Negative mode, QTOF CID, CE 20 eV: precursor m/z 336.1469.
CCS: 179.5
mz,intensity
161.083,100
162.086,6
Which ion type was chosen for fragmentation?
[M-H]-
What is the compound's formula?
C18H19N5O2
Ion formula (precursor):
C18H18N5O2-
Product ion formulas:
161.083 C8H9N4-
SMILES:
N#Cc1cccnc1NCCNC(=O)NC1c2ccccc2CC1O
